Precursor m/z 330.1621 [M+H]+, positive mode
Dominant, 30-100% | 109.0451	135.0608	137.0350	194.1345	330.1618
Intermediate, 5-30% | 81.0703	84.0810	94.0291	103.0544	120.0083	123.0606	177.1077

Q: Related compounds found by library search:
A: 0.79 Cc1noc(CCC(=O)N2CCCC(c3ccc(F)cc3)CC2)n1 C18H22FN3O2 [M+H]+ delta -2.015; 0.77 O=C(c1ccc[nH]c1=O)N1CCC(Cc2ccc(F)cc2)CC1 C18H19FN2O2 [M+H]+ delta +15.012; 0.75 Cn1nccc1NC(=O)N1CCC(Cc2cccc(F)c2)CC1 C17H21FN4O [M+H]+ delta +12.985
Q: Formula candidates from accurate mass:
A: C19H24NO2P (+1.1 ppm), C18H20FN3O2 (+2.6 ppm), C10H24FN5O4S (+4.6 ppm), C13H21ClFN7 (+5.2 ppm), C14H29Cl2NO3 (+7.2 ppm); 42 CHNOPSFCl formulas within 10 ppm
Q: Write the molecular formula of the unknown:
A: C18H20FN3O2
Q: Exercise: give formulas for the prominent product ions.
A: 194.1345 C12H17FN+, 137.0350 C6H5N2O2+, 109.0451 C7H6F+
Q: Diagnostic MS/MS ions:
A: 109.0451 = fluorobenzyl
Q: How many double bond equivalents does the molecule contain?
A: 10
Q: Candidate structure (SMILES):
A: CC1(Cc2cccc(F)c2)CCCN1C(=O)c1cc(C(N)=O)c[nH]1
Q: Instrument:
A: Bruker timsTOF Pro 2
Q: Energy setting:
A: 20/40/60 eV combined
Q: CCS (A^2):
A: 177.8
